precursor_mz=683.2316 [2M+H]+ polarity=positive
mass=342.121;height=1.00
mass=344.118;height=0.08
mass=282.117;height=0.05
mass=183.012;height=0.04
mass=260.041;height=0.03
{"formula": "C16H23NO3S2", "fragments": "342.121 C16H24NO3S2+; 282.117 C14H20NO3S+; 183.012 C8H7O3S+", "name": "2,2-diethyl-4-(4-methanesulfonylbenzoyl)thiomorpholine", "smiles": "CCC1(CC)CN(C(=O)c2ccc(S(C)(=O)=O)cc2)CCS1", "instrument": "Bruker timsTOF Pro 2", "collision_energy": "40 eV", "ccs": "254.4"}
